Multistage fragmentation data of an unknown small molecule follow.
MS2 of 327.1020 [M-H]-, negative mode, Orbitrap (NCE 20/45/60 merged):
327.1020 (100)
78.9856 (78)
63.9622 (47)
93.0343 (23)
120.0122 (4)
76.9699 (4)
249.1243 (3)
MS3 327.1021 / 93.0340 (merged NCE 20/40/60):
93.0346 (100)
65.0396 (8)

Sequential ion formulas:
C14H19N2O5S-, minus C8H14N2O4S gives C6H5O-
Question: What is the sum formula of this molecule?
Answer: C14H20N2O5S
Question: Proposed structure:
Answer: CS(=O)(=O)N1CCN(CCOc2cccc(C(=O)O)c2)CC1
